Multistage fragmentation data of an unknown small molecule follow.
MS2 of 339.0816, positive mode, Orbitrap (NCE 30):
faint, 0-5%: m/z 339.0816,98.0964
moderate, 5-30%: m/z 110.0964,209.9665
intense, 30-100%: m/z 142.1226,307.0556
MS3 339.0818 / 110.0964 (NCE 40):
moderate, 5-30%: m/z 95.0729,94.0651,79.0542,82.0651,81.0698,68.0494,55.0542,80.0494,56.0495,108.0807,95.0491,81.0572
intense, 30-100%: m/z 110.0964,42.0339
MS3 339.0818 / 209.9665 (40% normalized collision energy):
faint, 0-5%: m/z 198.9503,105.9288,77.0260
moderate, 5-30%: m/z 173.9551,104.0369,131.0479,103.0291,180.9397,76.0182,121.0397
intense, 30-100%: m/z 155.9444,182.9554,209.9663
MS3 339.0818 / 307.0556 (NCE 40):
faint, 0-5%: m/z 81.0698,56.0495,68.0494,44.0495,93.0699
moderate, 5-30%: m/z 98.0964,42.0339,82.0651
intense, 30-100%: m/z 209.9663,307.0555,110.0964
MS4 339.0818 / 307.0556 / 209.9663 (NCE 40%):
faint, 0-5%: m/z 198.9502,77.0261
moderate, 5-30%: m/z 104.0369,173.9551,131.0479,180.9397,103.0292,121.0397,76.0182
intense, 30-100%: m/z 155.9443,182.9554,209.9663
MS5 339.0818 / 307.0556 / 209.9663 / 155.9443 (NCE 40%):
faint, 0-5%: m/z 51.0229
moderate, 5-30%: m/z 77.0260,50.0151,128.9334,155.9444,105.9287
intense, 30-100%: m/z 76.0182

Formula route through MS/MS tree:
C14H20BrN4O+, minus C7H8BrN3O gives C7H12N+
C14H20BrN4O+, minus C7H15NO gives C7H5BrN3+
C14H20BrN4O+, minus CH4O gives C13H16BrN4+, minus C6H11N gives C7H5BrN3+, minus C2H2N2 gives C5H3BrN+
{"adduct": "[M+H]+", "formula": "C14H19BrN4O", "smiles": "COCC1(CNc2ncc(Br)cc2C#N)CCNCC1"}
